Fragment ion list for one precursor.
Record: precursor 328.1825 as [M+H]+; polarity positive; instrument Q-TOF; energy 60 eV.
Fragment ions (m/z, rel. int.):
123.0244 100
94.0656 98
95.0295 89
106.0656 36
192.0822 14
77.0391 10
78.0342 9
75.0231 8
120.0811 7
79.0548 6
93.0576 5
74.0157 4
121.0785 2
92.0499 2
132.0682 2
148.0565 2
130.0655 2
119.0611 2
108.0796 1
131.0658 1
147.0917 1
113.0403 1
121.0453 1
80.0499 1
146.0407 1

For [M+H]+ the neutral molecule weighs 328.1825 - 1.0073 = 327.1752.
29 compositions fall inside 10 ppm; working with C19H22FN3O (+1.6 ppm; RDBE 10).
Fragment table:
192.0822 C11H11FNO+, loss of C8H12N2
123.0244 C7H4FO+, loss of C12H19N3
106.0656 C7H8N+, loss of C12H15FN2O
95.0295 C6H4F+, loss of C13H19N3O
94.0656 C6H8N+, loss of C13H15FN2O
Identified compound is 1-(3-fluorobenzoyl)-4-[(3-methylpyridin-4-yl)methyl]-1,4-diazepane; C19H22FN3O; Cc1cnccc1CN1CCCN(C(=O)c2cccc(F)c2)CC1
